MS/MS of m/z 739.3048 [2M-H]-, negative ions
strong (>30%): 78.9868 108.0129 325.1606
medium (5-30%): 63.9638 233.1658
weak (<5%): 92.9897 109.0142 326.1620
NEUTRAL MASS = 370.1562
FORMULA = C17H26N2O5S
FRAGMENTS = 233.1658 C14H21N2O-, 108.0129 C2H6NO2S-, 92.9897 CH3NO2S-, 78.9868 CH3O2S-, 63.9638 O2S-
SMILES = COc1cccc(C(C(=O)O)N2CCCC(CN(C)S(C)(=O)=O)C2)c1
NAME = 2-(3-methoxyphenyl)-2-{3-[(N-methylmethanesulfonamido)methyl]piperidin-1-yl}acetic acid
INSTRUMENT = Bruker timsTOF Pro 2
COLLISION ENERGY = 60 eV
CCS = 254.7
